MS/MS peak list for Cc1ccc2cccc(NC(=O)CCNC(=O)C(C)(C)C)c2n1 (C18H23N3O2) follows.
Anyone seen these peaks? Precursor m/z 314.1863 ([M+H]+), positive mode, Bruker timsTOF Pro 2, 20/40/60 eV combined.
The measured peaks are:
MZ=72.045|INT=6 (C3H6NO+)
MZ=85.065|INT=7 (C5H9O+)
MZ=114.092|INT=15 (C6H12NO+)
MZ=115.054|INT=5
MZ=142.066|INT=4 (C10H8N+)
MZ=156.102|INT=71 (C8H14NO2+)
MZ=159.092|INT=100 (C10H11N2+)
MZ=183.092|INT=3 (C12H11N2+)
MZ=189.046|INT=6
MZ=193.077|INT=6 (C13H9N2+)
MZ=195.092|INT=34 (C13H11N2+)
MZ=213.103|INT=20 (C13H13N2O+)
MZ=232.088|INT=4
MZ=296.176|INT=3 (C18H22N3O+)
MZ=314.187|INT=69 (C18H24N3O2+)
